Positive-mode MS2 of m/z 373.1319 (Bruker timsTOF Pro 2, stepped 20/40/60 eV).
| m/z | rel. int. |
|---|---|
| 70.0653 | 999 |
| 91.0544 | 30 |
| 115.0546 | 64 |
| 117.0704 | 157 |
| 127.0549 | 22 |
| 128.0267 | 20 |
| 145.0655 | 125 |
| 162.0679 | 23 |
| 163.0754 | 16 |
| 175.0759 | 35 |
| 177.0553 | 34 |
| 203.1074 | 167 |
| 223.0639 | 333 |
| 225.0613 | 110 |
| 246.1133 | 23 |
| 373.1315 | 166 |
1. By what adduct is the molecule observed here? [M+H]+
2. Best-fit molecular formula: C20H21ClN2O3
3. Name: N-(3-chlorophenyl)-2-(3,4-dihydro-2H-1,5-benzodioxepin-7-yl)pyrrolidine-1-carboxamide
4. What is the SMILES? O=C(Nc1cccc(Cl)c1)N1CCCC1c1ccc2c(c1)OCCCO2
